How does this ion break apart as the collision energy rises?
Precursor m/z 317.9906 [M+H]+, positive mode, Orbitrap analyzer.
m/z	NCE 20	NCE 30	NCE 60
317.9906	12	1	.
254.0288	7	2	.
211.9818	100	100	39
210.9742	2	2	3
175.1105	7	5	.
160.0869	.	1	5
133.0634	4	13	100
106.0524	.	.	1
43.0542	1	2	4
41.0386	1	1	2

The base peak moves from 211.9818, C7H7BrN3+, at the lowest energy to 133.0634, C7H7N3+, at the highest.
{"fragments": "211.9818 C7H7BrN3+; 133.0634 C7H7N3+", "formula": "C10H12BrN3O2S", "smiles": "CC(C)S(=O)(=O)n1c(N)nc2ccc(Br)cc21"}
